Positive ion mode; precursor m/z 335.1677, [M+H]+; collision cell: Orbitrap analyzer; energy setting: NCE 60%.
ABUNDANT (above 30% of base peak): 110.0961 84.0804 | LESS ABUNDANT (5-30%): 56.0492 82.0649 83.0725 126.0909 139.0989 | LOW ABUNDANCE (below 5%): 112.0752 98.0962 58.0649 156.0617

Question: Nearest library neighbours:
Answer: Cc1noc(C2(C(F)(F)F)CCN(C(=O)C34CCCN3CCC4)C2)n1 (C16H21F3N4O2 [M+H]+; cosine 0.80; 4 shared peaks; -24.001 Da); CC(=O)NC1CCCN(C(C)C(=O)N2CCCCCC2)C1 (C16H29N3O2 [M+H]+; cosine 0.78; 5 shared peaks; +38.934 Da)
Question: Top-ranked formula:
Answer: C17H20F2N4O
Question: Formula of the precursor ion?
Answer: C17H21F2N4O+
Question: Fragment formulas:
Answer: 110.0961 C7H12N+; 84.0804 C5H10N+; 56.0492 C3H6N+
Question: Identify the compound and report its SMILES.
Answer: CC(C(=O)Nc1ccc(F)c(F)c1)N1CCCC(n2cccn2)C1
